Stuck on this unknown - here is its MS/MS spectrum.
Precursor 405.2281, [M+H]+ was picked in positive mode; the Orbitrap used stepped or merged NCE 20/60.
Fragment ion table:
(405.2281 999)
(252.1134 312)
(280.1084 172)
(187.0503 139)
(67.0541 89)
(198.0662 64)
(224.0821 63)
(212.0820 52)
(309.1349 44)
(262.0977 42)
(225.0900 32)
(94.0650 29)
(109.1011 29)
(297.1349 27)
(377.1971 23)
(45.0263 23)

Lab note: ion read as [M+H]+, so M = 405.2281 - 1.0073 = 404.2208 Da.
Candidates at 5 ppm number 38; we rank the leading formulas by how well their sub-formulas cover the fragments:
C24H28N4O2 -1.0 ppm, 98%
C17H33F4N2O2P -1.9 ppm, 83%
C15H30FN8O2P -1.3 ppm, 76%
C19H29ClN8 +1.1 ppm, 71%
C14H26F2N10O2 0.0 ppm, 70%
On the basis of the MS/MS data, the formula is C24H28N4O2 (-1.0 ppm; 13 rings and double bonds).
How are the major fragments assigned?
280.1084 C16H14N3O2+, loss of C8H15N
252.1134 C15H14N3O+, loss of C9H15NO
224.0821 C13H10N3O+, loss of C11H19NO
198.0662 C11H8N3O+, loss of C13H21NO
67.0541 C5H7+, loss of C19H22N4O2
Explained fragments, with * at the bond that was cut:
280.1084 *C(=O)C1CCCN(c2ncnc3c2oc2ccccc23)C1
252.1134 *C1CCCN(c2ncnc3c2oc2ccccc23)C1
Compound: O=C(NCCC1=CCCCC1)C1CCCN(c2ncnc3c2oc2ccccc23)C1; Formula: C24H28N4O2
